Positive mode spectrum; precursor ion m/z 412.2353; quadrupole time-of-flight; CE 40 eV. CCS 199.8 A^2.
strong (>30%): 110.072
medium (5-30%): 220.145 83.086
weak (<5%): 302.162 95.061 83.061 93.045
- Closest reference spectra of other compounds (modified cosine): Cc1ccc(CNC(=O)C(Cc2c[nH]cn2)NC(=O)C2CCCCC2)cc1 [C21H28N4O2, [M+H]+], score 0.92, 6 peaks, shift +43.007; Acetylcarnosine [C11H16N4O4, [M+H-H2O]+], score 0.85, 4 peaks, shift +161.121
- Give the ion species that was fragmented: [M+H]+
- Which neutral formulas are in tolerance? C13H31FN9O3P (+2.1 ppm), C22H29N5O3 (+2.4 ppm), C16H34ClN5O5 (+7.7 ppm); 57 CHNOPSFCl formulas within 10 ppm
- Elemental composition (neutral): C22H29N5O3
- Putative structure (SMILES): CNC(=O)c1cccc(CNC(=O)C(Cc2c[nH]cn2)NC(=O)C2CCCCC2)c1
- Which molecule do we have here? 3-{[(2S)-2-(cyclohexylformamido)-3-(1H-imidazol-4-yl)propanamido]methyl}-N-methylbenzamide
